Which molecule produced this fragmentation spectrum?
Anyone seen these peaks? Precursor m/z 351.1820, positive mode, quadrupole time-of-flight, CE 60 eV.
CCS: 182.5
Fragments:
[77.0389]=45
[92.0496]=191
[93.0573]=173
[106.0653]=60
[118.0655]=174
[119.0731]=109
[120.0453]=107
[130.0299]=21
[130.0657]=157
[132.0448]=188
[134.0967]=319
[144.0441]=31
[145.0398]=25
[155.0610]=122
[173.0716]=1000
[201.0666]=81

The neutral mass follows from [M+H]+ as 351.1820 - 1.0073 = 350.1747 Da.
Accurate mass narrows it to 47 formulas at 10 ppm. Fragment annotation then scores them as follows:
C20H22N4O2 +1.3 ppm, 100%
C17H23FN4O3 -2.0 ppm, 100%
C18H27N2O3P -3.4 ppm, 100%
C15H23ClN8 +3.7 ppm, 100%
C17H26N4O2S -8.3 ppm, 100%
Spectrum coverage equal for C20H22N4O2 and C15H23ClN8. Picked C20H22N4O2, +1.3 ppm, RDBE 12.
Interpreting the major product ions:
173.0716 C10H9N2O+, loss of C10H14N2O
155.0610 C10H7N2+, loss of C10H16N2O2
134.0967 C9H12N+, loss of C11H11N3O2
132.0448 C8H6NO+, loss of C12H17N3O
130.0657 C9H8N+, loss of C11H15N3O2
119.0731 C8H9N+, loss of C12H14N3O2
118.0655 C8H8N+, loss of C12H15N3O2
93.0573 C6H7N+, loss of C14H16N3O2
92.0496 C6H6N+, loss of C14H17N3O2
Each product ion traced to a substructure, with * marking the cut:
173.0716 *CCc1nc2ccccc2c(=O)[nH]1
134.0967 *C(c1ccccn1)C(C)C
93.0573 *C(*)c1ccccn1
92.0496 *C(*)c1ccccn1
Everything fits CC(C)C(NC(=O)CCc1nc2ccccc2c(=O)[nH]1)c1ccccn1, a C20H22N4O2 molecule.
